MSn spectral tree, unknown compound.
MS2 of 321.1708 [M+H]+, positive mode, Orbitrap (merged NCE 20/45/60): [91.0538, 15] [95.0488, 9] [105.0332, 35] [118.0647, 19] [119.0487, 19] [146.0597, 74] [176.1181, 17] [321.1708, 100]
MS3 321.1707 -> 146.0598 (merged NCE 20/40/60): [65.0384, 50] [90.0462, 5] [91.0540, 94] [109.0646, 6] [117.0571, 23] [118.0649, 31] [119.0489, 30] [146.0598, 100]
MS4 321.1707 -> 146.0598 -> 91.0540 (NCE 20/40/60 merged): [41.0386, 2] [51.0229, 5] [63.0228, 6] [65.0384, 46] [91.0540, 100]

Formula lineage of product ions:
C19H21N4O+ -(C10H13N3)-> C9H8NO+ -(C2HNO)-> C7H7+
formula	C19H20N4O
smiles	CC(C)(C)c1cn2nc(C(=O)N3Cc4ccccc4C3)ccc2n1
